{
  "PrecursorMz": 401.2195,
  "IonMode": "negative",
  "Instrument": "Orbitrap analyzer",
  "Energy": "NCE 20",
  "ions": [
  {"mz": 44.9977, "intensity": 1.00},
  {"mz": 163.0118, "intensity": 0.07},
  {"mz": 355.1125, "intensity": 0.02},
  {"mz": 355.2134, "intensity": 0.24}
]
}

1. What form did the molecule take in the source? [M+HCOO]-
2. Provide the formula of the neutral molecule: C20H28N4O2
3. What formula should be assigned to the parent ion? C21H29N4O4-
4. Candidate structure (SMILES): n1c(C)c(C(=O)NC2CCC3(CCOCC3)CC2)cc2cnn(CC)c12
